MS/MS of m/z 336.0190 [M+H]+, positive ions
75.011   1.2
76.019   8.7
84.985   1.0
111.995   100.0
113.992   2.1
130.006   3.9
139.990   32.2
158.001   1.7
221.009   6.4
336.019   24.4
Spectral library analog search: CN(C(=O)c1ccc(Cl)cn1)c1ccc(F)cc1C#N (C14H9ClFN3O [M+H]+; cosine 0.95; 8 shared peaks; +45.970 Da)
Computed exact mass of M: 335.0107
Formulas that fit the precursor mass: C16H11Cl2NO3 (+0.4 ppm), C12H9ClF3N3OS (+3.1 ppm), C8H8F3NO10 (+5.1 ppm), C9H7F2N5O5S (-5.6 ppm); 100 CHNOPSFCl formulas within 10 ppm
Neutral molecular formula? C12H9ClF3N3OS
Total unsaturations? 8
2D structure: Cc1csc(N(CC(F)(F)F)C(=O)c2cc(Cl)ccn2)n1
Instrument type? Bruker timsTOF Pro 2
CE: stepped 20/40/60 eV
Collision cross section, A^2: 165.2
